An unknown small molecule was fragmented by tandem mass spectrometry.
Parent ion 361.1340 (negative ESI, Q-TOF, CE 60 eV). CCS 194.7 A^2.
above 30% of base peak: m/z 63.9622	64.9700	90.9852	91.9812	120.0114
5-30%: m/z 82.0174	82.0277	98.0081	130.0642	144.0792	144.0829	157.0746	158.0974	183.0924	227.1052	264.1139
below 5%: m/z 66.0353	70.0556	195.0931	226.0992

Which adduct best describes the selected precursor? [M-H]-. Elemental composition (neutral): C17H22N4O3S. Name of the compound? N-[1-(2,5-dimethylphenyl)-5-methyl-1H-pyrazol-4-yl]-2-(1,1-dioxo-1lambda6,2-thiazolidin-2-yl)acetamide. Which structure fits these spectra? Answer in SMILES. Cc1ccc(C)c(-n2ncc(NC(=O)CN3CCCS3(=O)=O)c2C)c1.
